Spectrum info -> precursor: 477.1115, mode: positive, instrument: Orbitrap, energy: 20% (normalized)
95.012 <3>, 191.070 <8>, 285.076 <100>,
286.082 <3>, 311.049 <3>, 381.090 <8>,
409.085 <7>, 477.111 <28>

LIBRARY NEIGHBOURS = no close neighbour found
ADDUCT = [M+H]+
NEUTRAL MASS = 476.1042
FORMULA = C25H20N2O6S
PRECURSOR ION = C25H21N2O6S+
GROUPS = lactam; ketone; methoxy; benzene ring; furan; thiazole
SMILES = COc1ccc(OC)c(C2C(C(=O)c3ccco3)=C(O)C(=O)N2c2nc3ccc(C)cc3s2)c1
